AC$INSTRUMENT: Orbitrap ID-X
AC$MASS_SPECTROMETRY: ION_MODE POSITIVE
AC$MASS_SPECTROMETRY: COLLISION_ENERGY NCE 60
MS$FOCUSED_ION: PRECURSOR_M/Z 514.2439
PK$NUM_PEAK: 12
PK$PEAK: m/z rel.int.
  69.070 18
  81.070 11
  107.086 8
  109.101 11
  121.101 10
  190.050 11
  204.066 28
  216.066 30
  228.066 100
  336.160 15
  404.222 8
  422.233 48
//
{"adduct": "[M+H]+", "neutral_mass": "513.2363", "formula": "C28H35NO8", "fragments": "422.233 C26H32NO4+, 336.160 C21H22NO3+, 216.066 C12H10NO3+, 109.101 C8H13+, 69.070 C5H9+", "class": "Organic acids and derivatives > Carboxylic acids and derivatives > Amino acids, peptides, and analogues", "smiles": "CC(C)=CCCC1(C)Oc2cc3c(c4c2C2C(O4)C(C)(O)CCC21)CN(C(CCC(=O)O)C(=O)O)C3=O"}
